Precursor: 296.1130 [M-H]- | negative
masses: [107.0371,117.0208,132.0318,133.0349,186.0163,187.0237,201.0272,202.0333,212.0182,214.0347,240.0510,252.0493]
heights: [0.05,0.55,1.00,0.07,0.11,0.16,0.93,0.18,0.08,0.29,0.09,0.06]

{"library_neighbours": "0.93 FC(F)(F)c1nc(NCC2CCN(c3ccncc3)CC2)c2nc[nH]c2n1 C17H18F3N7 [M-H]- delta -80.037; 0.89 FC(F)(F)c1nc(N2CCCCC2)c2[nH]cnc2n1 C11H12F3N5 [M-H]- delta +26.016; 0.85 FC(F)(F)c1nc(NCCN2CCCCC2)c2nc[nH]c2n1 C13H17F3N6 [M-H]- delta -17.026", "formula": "C13H14F3N5", "fragments": "214.0347 C7H3F3N5-, 132.0318 C5H2N5-, 117.0208 C5HN4-", "smiles": "FC(F)(F)c1nc(N2CCC3CCCC32)c2nc[nH]c2n1", "instrument": "Bruker timsTOF Pro 2", "collision_energy": "60 eV", "ccs": "162.9"}
